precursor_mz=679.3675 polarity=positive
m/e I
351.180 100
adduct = [2M+Na]+
formula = C18H24N4O2
instrument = Bruker timsTOF Pro 2
collision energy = 20 eV
ccs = 262.7
